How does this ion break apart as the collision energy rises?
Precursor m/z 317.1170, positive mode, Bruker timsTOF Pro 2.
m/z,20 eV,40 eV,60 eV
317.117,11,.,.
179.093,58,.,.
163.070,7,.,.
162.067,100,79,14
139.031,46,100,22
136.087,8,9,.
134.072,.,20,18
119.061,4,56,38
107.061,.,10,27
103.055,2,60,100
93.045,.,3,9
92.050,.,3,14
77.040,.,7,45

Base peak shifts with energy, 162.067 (C8H8N3O+) first, then 103.055 (C8H7+) at the top of the ramp.
Which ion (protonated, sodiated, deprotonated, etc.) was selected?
[M+H]+
Annotate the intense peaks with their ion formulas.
179.093 C8H11N4O+, 162.067 C8H8N3O+, 139.031 C8H8Cl+, 134.072 C7H8N3+, 119.061 C7H7N2+, 107.061 C6H7N2+, 103.055 C8H7+, 92.050 C6H6N+
Based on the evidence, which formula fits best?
C16H17ClN4O
Deduced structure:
CC(NC(=O)N1CCc2nccnc2C1)c1cccc(Cl)c1
